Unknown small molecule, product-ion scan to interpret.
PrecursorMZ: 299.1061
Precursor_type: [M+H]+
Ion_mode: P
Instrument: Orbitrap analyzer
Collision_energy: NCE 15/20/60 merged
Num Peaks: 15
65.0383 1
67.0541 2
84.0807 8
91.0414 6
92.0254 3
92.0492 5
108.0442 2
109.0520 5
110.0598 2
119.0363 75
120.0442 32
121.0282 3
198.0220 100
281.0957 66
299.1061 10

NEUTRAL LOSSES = H2O (water) to 281.0957
FORMULA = C13H18N2O4S
GROUPS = amide; alcohol; aniline nitrogen; sulfonamide; benzene ring
SMILES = CS(=O)(=O)Nc1ccc(C(=O)NCC2(O)CCC2)cc1
